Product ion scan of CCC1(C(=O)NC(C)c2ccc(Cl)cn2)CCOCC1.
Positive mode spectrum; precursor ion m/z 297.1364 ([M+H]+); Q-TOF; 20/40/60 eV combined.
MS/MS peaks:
abundant: 113.097 [C7H13O+] 140.027 [C7H7ClN+] 297.137 [C15H22ClN2O2+]. less abundant: 83.087 [C6H11+] 95.086 [C7H11+]. low abundance: 111.995 [C5H3ClN+] 279.127 [C15H20ClN2O+].
Collision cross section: 166.7
